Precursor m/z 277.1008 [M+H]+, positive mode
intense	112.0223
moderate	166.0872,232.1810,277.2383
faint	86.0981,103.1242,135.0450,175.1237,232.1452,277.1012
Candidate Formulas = C12H10F2N6 (+0.1 ppm), C14H16N2O2S (+1.0 ppm), C12H21O3PS (-5.0 ppm), C14H13FN2O3 (+9.1 ppm), C11H18Cl2N4 (+9.7 ppm); 36 CHNOPSFCl formulas within 10 ppm
Formula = C14H16N2O2S
Fragments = 166.0872 C9H12NO2+, 112.0223 C5H6NS+
Rdbe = 8
Smiles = Cc1ncc(CN(C)Cc2ccc(C(=O)O)cc2)s1
Instrument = Bruker timsTOF Pro 2
Collision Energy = 20 eV
Ccs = 167.5
